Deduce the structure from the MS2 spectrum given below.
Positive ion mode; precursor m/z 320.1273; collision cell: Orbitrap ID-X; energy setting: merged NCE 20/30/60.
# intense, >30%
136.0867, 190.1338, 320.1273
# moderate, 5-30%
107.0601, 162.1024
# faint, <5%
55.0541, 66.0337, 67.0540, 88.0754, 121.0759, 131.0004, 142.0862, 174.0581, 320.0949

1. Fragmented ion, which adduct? [M+H]+
2. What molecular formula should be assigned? C15H18ClN5O
3. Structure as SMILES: Cc1cc(N2CCC(Oc3ncc(Cl)cn3)CC2)nc(C)n1
